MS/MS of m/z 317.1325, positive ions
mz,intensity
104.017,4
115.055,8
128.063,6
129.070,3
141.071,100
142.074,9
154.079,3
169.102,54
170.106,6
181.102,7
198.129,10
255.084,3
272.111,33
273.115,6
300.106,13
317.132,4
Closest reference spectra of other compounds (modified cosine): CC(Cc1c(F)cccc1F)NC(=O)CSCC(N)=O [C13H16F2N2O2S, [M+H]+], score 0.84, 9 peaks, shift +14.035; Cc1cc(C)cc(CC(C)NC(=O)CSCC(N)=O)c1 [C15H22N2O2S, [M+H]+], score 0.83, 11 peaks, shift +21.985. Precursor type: [M+H]+. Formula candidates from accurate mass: C12H23F2O5P (+0.3 ppm), C17H20N2O2S (+2.1 ppm), C15H22FO4P (+4.0 ppm), C11H22F2N2O4S (-5.1 ppm), C12H26FO4PS (-6.7 ppm); 52 CHNOPSFCl formulas within 10 ppm. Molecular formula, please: C17H20N2O2S. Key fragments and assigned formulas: 300.106 C17H18NO2S+; 272.111 C16H18NOS+; 198.129 C14H16N+; 169.102 C13H13+; 154.079 C12H10+; 141.071 C11H9+; 128.063 C10H8+; 104.017 C3H6NOS+. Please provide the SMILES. CC(Cc1ccc2ccccc2c1)NC(=O)CSCC(N)=O. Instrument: Bruker timsTOF Pro 2. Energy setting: 20/40/60 eV combined. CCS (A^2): 170.3.
